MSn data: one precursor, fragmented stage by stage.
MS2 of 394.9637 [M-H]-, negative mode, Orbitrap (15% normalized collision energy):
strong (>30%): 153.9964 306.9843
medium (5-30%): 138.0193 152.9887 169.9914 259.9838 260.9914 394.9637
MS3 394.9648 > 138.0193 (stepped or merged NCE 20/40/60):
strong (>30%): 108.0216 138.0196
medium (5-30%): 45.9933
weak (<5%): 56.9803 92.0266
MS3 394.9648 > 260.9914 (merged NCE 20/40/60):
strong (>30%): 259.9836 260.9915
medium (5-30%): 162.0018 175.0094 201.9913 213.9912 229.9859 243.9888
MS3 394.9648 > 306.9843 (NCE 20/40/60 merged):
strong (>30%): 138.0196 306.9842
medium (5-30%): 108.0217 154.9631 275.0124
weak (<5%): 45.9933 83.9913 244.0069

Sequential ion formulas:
C14H7N2O8S2- -(C8H3NO5S2)-> C6H4NO3-
C14H7N2O8S2- -(C2O4)-> C12H7N2O4S2-
Candidate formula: C14H8N2O8S2
What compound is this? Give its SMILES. c1cc([N+](=O)[O-])c(C(=O)O)cc1SSc1ccc([N+](=O)[O-])c(C(=O)O)c1
